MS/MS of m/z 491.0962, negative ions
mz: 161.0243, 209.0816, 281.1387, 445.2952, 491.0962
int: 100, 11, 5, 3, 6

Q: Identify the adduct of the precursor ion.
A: [M+Cl]-
Q: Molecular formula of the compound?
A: C20H24O12
Q: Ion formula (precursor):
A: C20H24ClO12-
Q: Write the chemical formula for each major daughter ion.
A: 209.0816 C11H13O4-, 161.0243 C9H5O3-
Q: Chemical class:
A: Coumarins and derivatives / Coumarin glycosides
Q: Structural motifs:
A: alcohol; glycoside; benzene ring
Q: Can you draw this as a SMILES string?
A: O=c1ccc2ccc(OC3OC(COC4OCC(O)C(O)C4O)C(O)C(O)C3O)cc2o1
Q: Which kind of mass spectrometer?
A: Orbitrap ID-X
Q: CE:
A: stepped or merged NCE 20/30/60
